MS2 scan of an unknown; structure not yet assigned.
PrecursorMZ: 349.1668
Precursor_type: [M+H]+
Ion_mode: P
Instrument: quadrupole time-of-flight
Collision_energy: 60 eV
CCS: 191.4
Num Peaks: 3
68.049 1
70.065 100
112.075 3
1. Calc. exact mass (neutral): 348.1586
2. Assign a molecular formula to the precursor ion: C20H21N4O2+
3. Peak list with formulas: 70.065 C4H8N+
4. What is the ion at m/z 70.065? C4H8N+
5. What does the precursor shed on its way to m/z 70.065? C16H13N3O2
6. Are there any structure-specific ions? 70.065 = pyrrolinium (proline/pyrrolidine immonium)
7. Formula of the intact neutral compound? C20H20N4O2
8. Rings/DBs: 13
9. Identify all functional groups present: amide; benzene ring; pyrrolidine; pyrazole
10. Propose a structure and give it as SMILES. CC(=O)N1CCCC1C(=O)Nc1ccc(-n2ncc3ccccc32)cc1
11. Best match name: 1-acetyl-N-[4-(1H-indazol-1-yl)phenyl]pyrrolidine-2-carboxamide
